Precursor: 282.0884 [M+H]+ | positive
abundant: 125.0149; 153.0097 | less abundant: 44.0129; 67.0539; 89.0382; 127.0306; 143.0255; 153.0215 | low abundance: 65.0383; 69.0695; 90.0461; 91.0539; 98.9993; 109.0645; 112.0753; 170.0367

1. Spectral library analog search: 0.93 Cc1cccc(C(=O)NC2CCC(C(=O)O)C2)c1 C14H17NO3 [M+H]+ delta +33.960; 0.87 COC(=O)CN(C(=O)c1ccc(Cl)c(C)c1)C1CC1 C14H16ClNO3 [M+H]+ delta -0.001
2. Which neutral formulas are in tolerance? C9H17Cl2N5O (+0.4 ppm), C14H16ClNO3 (-2.7 ppm), C13H13F2N3S (+4.6 ppm); 17 CHNOPSFCl formulas within 5 ppm
3. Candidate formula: C14H16ClNO3
4. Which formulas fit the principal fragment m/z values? 153.0097 C8H6ClO+, 125.0149 C7H6Cl+, 89.0382 C7H5+, 67.0539 C5H7+, 44.0129 CH2NO+
5. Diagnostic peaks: 125.0149 = chlorobenzyl
6. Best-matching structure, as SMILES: Cc1ccc(C(=O)NC2CCC(C(=O)O)C2)cc1Cl
7. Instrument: Orbitrap ID-X
8. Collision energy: NCE 60%
